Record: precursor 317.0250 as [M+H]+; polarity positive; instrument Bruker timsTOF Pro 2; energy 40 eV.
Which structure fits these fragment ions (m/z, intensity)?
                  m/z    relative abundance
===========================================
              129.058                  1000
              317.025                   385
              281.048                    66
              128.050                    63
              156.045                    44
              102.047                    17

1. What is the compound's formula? C16H10Cl2N2O
2. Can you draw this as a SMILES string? Clc1cccc(NC(=O)c2ccc3ncccc3c2)c1Cl
3. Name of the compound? N-(2,3-dichlorophenyl)quinoline-6-carboxamide
